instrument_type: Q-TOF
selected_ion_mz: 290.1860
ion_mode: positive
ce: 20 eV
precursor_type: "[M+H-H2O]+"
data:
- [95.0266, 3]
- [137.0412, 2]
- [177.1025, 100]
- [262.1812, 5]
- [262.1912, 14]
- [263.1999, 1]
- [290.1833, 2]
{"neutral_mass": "307.1896", "formula": "C16H25N3O3", "precursor_ion": "C16H24N3O2+", "fragments": "262.1912 C15H24N3O+; 177.1025 C10H13N2O+", "neutral_losses": "CO (carbon monoxide) to 262.1912", "rdbe": "6", "smiles": "CC(C)(C)C(NC(=O)c1cnn(C2CCCCC2)c1)C(=O)O"}
